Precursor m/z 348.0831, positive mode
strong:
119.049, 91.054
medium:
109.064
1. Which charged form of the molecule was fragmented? [M+H]+
2. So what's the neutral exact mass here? 347.0762
3. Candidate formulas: C16H17N3O2S2 (-1.1 ppm), C16H9N7O3 (-2.5 ppm), C16H14F5NS (-2.6 ppm); 46 CHNOPSFCl formulas within 5 ppm
4. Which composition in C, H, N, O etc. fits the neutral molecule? C16H17N3O2S2
5. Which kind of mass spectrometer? Orbitrap ID-X
6. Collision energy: NCE 60
